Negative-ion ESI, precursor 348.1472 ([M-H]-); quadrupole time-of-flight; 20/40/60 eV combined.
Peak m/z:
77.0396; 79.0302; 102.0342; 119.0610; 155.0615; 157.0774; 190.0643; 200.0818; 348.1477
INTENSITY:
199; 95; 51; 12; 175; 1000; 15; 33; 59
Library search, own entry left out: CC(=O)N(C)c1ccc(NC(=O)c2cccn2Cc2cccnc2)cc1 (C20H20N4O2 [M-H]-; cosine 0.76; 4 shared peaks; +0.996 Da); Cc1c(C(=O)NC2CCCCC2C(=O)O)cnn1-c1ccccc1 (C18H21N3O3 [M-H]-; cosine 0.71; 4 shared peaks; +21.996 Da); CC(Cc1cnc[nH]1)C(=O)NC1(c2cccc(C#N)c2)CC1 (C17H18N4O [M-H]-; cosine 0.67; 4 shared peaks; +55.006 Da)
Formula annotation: C19H19N5O2
Precursor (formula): C19H18N5O2-
Peak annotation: 157.0774 C10H9N2-; 155.0615 C10H7N2-; 102.0342 C7H4N-; 79.0302 C4H3N2-; 77.0396 C6H5-
Rings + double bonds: 13
Identity: N-{[4-(carbamoylamino)phenyl]methyl}-2-phenyl-2-(1H-pyrazol-1-yl)acetamide
Can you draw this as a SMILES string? c1cc(NC(N)=O)ccc1CNC(=O)C(c1ccccc1)n1cccn1
